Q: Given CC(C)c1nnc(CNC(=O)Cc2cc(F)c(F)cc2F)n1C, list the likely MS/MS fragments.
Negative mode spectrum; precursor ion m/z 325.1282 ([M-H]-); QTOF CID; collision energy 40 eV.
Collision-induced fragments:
145.028 (1.00)
167.019 (0.51)
125.019 (0.15)
125.022 (0.05)
180.028 (0.05)
